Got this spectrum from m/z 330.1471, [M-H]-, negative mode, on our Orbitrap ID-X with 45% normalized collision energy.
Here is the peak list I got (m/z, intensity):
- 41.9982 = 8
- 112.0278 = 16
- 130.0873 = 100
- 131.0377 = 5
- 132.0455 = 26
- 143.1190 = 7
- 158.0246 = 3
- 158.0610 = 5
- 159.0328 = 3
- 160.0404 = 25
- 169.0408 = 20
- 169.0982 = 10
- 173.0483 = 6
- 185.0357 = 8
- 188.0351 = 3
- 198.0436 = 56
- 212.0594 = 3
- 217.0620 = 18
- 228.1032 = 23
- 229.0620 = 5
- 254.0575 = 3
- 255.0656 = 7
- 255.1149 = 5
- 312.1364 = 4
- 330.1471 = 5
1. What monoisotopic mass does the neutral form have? 331.1532
2. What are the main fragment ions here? 217.0620 C11H9N2O3-; 198.0436 C11H6N2O2-; 169.0408 C10H5N2O-; 160.0404 C9H6NO2-; 132.0455 C8H6NO-
3. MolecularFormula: C17H21N3O4
4. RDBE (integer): 9
5. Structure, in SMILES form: CNC(=O)C(CC(C)C)NC(=O)c1ccc(-c2ccco2)[nH]c1=O
